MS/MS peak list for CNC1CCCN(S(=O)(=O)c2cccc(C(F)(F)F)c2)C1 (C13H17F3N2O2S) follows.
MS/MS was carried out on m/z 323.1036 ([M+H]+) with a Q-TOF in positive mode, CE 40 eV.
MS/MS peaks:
ABUNDANT: 145.0263 [C7H4F3+]; 208.9884 [C7H4F3O2S+] | LESS ABUNDANT: 173.0325; 292.0619 [C12H13F3NO2S+]; 238.0146 [C8H7F3NO2S+]; 83.0732 [C5H9N+] | LOW ABUNDANCE: 82.0652 [C5H8N+]; 210.9880
